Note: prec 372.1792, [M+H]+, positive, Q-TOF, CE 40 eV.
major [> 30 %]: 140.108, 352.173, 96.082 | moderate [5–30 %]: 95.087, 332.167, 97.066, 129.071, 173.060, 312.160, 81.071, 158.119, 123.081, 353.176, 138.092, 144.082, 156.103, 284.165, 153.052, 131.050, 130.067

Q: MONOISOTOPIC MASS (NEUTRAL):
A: 371.1708
Q: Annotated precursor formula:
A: C19H25F3NO3+
Q: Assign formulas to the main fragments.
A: 352.173 C19H24F2NO3+, 332.167 C19H23FNO3+, 140.108 C8H14NO+, 96.082 C6H10N+, 95.087 C7H11+
Q: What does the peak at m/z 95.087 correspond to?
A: C7H11+
Q: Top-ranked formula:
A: C19H24F3NO3
Q: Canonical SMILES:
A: CC(CC(=O)N1CCCC(CCC(=O)O)C1)c1ccccc1C(F)(F)F
